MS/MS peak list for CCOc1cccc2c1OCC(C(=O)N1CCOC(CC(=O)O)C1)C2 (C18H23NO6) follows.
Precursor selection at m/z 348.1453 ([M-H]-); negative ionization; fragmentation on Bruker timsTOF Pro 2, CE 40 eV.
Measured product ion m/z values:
m/z: 122.037 Int.: 0.21 "C7H6O2-"; m/z: 146.037 Int.: 0.14 "C9H6O2-"; m/z: 148.053 Int.: 0.83 "C9H8O2-"; m/z: 149.061 Int.: 1.00 "C9H9O2-"; m/z: 174.032 Int.: 0.28 "C10H6O3-"; m/z: 175.040 Int.: 0.40 "C10H7O3-"; m/z: 177.092 Int.: 0.58 "C11H13O2-"; m/z: 203.070 Int.: 0.19 "C12H11O3-"
